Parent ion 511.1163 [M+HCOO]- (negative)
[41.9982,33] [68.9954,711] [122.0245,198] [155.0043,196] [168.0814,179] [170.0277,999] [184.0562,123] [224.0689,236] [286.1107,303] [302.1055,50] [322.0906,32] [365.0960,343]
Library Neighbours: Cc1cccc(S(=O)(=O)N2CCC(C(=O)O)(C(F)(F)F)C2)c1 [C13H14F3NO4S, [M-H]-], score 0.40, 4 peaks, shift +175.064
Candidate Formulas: C14H24Cl2N10O2S (-0.1 ppm), C18H24ClF5O6 (-0.1 ppm), C15H21F2N6O7P (+0.8 ppm), C22H21F3N2O4S (+1.5 ppm); 193 CHNOPSFCl formulas within 5 ppm
Formula: C22H21F3N2O4S
Diagnostic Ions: 41.9982 = cyanate
Class: Benzenoids > Benzene and substituted derivatives > Anilides
Smiles: Cc1c(C(=O)Nc2ccc(S(C)(=O)=O)cc2)cn(CCO)c1-c1ccccc1C(F)(F)F
Name: Esaxerenone
Instrument: Orbitrap ID-X
Collision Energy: NCE 60%
